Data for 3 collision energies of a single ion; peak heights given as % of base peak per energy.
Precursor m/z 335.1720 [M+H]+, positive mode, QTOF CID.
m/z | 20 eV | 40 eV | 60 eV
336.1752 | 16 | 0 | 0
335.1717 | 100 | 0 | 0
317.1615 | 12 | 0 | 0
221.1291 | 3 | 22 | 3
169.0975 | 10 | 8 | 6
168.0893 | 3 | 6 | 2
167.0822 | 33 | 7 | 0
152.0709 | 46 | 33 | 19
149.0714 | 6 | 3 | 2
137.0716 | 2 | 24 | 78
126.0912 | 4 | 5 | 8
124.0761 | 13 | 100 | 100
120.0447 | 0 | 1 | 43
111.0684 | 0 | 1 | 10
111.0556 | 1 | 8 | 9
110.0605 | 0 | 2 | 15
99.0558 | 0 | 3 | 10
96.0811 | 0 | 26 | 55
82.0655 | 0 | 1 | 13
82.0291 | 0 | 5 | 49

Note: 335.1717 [C16H23N4O4+] is the top peak at low CE, replaced by 124.0761 [C7H10NO+] once the energy is high.
Fragments	317.1615 C16H21N4O3+; 221.1291 C12H17N2O2+; 167.0822 C8H11N2O2+; 152.0709 C8H10NO2+; 137.0716 C7H9N2O+; 124.0761 C7H10NO+; 120.0447 C7H6NO+; 110.0605 C6H8NO+
Formula	C16H22N4O4
Smiles	Cc1nc(C(C)C)oc1C(=O)NC1COCC1Oc1cnn(C)c1
